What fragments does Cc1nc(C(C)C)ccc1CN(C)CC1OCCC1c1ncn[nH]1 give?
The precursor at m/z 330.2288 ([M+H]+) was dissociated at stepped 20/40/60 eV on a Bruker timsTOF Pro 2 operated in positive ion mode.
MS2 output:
short [up to 5%]: 107.086. medium [5 to 30%]: 91.055	132.081	133.089	152.082	183.125. tall [over 30%]: 148.112	330.229.
CCS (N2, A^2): 180.9
